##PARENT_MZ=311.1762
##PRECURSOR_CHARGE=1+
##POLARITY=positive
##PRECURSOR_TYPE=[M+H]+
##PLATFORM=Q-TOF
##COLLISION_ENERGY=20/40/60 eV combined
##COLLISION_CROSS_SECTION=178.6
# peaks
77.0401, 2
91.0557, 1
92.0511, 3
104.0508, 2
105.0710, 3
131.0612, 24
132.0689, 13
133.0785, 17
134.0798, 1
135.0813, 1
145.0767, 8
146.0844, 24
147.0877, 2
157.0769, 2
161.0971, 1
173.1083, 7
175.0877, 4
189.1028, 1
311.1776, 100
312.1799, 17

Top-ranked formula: C19H22N2O2
Elucidated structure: c1(C)cc(OCC(O)Cn2c(C)nc3ccccc32)ccc1C
